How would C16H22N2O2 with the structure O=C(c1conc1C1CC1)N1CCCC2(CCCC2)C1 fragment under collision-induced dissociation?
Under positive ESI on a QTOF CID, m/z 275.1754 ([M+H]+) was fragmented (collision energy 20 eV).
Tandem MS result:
peak,m/e,Rel. Int. (%)
1,108.045,9.2
2,136.040,64.7
3,138.055,3.1
4,138.128,10.3
5,140.144,6.8
6,275.176,100.0
